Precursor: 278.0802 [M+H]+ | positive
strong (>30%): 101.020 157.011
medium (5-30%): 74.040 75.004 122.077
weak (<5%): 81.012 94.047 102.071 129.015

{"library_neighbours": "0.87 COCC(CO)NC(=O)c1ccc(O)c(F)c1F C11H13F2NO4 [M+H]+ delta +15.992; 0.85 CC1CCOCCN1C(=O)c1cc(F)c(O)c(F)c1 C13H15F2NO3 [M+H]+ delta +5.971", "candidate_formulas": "C12H11F4NO2 (+1.2 ppm), C9H12F5NO3 (-2.9 ppm), C10H17ClN3O2P (-6.4 ppm); 37 CHNOPSFCl formulas within 10 ppm", "formula": "C12H11F4NO2", "fragments": "157.011 C7H3F2O2+; 129.015 C6H3F2O+; 122.077 C5H10F2N+; 102.071 C5H9FN+; 101.020 C5H3F2+; 75.004 C3HF2+; 74.040 C3H5FN+", "rdbe": "6", "groups": "amide, phenol, benzene ring, aryl fluoride", "smiles": "O=C(c1c(O)cc(F)cc1F)N(CC(F)F)C1CC1", "instrument": "Bruker timsTOF Pro 2", "collision_energy": "60 eV", "ccs": "149.5"}
